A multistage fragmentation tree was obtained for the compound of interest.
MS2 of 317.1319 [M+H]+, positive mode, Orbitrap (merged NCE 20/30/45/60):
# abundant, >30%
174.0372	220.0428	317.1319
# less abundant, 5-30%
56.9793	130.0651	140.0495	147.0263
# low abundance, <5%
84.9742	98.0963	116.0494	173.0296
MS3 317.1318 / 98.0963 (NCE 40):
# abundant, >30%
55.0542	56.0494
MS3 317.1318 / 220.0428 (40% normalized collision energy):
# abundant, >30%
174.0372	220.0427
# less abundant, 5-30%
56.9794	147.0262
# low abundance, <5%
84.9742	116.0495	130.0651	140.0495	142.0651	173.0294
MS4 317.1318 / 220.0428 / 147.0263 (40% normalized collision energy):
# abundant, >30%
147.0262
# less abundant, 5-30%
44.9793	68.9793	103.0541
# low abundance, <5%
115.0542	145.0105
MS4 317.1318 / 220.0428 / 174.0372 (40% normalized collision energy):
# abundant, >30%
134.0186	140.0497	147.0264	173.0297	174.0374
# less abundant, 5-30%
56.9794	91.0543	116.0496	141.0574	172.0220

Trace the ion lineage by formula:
C17H21N2O2S+, minus C11H9NO2S gives C6H12N+
Suggest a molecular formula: C17H20N2O2S
Write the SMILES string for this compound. Cc1ccccc1-c1nc(C(=O)N2CCOCC(C)C2)cs1
